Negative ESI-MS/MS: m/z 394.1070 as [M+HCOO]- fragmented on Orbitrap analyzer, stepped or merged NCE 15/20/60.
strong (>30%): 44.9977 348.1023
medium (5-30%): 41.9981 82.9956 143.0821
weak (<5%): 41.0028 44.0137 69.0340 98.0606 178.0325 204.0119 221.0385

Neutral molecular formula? C16H19N3O4S
Predicted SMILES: c1(-c2nc(CC(=O)N3CCC(O)(C(N)=O)CC3)c(C)o2)cccs1
